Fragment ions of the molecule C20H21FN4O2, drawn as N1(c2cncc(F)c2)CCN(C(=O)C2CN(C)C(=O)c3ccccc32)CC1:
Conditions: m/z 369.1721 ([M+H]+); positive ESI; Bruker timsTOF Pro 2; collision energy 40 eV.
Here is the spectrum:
{89.0392, 18}
{91.0550, 4}
{117.0341, 17}
{119.0497, 34} (C8H7O+)
{145.0291, 100} (C9H5O2+)
{147.0448, 4} (C9H7O2+)
{160.0765, 9}
{179.0859, 4}
{180.0936, 6} (C9H11FN3+)
{188.0714, 8} (C11H10NO2+)
{298.1355, 32} (C17H17FN3O+)
{326.1306, 56} (C18H17FN3O2+)
Collision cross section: 173.1
